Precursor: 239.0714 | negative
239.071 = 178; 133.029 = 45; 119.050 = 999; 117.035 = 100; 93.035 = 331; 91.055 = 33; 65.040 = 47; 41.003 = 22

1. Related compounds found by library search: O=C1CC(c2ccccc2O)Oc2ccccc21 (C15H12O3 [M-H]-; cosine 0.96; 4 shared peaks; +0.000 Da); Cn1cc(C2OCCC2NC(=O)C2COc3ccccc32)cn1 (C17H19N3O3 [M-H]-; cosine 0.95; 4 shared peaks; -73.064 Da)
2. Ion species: [M-H]-
3. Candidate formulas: C15H12O3 (+0.1 ppm), C7H16N2O5S (+2.8 ppm), C10H13ClN4O (+3.7 ppm), C12H13FO4 (-4.6 ppm); 12 CHNOPSFCl formulas within 5 ppm
4. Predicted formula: C15H12O3
5. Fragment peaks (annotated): 119.050 C8H7O-, 117.035 C8H5O-, 93.035 C6H5O-
6. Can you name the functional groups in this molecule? ketone, alcohol, benzene ring
7. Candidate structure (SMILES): O=C1CC(O)(c2ccccc2)Oc2ccccc21
8. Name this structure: 2-hydroxyflavanone
9. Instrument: Orbitrap ID-X, MSn scans merged into one pseudo-MS2
10. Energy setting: merged NCE 20/30/40/60
